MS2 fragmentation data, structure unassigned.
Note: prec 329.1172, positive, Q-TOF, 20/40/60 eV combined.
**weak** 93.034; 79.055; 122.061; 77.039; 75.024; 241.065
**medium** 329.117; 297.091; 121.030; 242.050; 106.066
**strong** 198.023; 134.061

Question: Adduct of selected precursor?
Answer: [M+H]+
Question: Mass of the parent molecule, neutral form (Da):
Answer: 328.1093
Question: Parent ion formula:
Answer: C14H21N2O5S+
Question: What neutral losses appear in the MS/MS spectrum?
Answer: CH4O (methanol) to 297.091; C4H9NO (morpholine) to 242.050
Question: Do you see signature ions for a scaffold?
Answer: 77.039 = phenyl
Question: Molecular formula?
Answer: C14H20N2O5S
Question: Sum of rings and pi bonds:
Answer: 6
Question: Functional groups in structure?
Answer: amide, methoxy, sulfonamide, benzene ring, morpholine
Question: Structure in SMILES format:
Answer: CNS(=O)(=O)c1ccc(C(=O)N2CCOC(COC)C2)cc1
